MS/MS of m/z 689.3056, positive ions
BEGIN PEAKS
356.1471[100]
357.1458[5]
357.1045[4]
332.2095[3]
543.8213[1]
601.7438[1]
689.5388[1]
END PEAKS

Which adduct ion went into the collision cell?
[2M+Na]+
Neutral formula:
C18H23NO5
For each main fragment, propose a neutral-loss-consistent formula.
356.1471 C18H23NNaO5+
Instrument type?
Bruker timsTOF Pro 2
CE:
20 eV
CCS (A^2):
258.2
